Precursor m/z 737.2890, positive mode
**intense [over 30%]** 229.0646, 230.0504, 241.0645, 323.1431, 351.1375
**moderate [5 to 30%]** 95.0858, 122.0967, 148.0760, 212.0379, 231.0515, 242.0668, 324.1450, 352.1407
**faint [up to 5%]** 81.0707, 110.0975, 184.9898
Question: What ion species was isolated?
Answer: [2M+H]+
Question: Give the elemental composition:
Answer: C17H24N2O5S
Question: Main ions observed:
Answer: 351.1375 C17H23N2O4S+; 212.0379 C9H10NO3S+; 148.0760 C9H10NO+; 122.0967 C8H12N+; 110.0975 C7H12N+; 95.0858 C7H11+; 81.0707 C6H9+
Question: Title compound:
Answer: (1r,4r)-4-{[3-(dimethylcarbamoyl)benzenesulfonamido]methyl}cyclohexane-1-carboxylic acid
Question: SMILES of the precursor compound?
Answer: CN(C)C(=O)c1cccc(S(=O)(=O)NCC2CCC(C(=O)O)CC2)c1
Question: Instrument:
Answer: Bruker timsTOF Pro 2
Question: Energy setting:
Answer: 60 eV
Question: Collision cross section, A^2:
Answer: 258.1
